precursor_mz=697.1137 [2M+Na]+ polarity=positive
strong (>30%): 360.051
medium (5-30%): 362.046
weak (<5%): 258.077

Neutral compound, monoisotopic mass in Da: 337.0618
Suggest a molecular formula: C13H17F2NO3S2
MS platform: Bruker timsTOF Pro 2
Energy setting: 40 eV
Collision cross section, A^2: 231.7
